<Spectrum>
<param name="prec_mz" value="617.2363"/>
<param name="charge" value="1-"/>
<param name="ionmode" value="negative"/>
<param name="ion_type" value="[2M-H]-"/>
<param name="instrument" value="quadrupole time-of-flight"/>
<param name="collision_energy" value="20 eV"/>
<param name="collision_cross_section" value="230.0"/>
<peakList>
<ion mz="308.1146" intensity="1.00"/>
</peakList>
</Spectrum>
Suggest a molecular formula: C15H19NO6. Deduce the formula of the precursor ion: C30H37N2O12-.
